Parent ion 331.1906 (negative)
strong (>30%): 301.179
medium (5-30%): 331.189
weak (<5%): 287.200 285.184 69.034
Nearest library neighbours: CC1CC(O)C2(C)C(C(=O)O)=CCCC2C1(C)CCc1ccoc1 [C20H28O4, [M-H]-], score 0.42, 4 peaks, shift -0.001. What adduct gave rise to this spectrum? [M-H]-. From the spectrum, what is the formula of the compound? C20H28O4. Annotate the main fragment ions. 301.179 C19H25O3-. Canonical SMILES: CC1CCC2(CO)C(C(=O)O)=CCCC2C1(C)CCc1ccoc1. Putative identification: Hautriwaic acid. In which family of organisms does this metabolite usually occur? Asteraceae. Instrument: Orbitrap ID-X. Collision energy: NCE 45.
